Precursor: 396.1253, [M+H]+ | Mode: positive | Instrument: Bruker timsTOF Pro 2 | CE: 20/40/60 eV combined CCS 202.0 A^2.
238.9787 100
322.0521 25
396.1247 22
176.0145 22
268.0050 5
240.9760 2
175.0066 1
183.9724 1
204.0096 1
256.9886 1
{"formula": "C19H23Cl2N3O2", "fragments": "322.0521 C15H14Cl2N3O+, 268.0050 C11H8Cl2N3O+, 238.9787 C10H5Cl2N2O+", "groups": "amide, benzene ring, piperidine, pyrazole, aryl chloride", "smiles": "CC(C)COC1CCN(C(=O)c2ccn(-c3ccc(Cl)c(Cl)c3)n2)CC1"}
